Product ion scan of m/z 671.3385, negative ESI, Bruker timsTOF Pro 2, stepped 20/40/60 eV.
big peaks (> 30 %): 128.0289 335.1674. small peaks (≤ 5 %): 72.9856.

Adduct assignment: [2M-H]-
neutral_monoisotopic_mass: 336.1732
What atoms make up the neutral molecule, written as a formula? C15H24N6OS
Write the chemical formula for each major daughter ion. 335.1674 C15H23N6OS-, 128.0289 C4H6N3S-
SMILES: CCc1nnc(NC(=O)NC(C)c2cn(C(C)(C)C)nc2C)s1
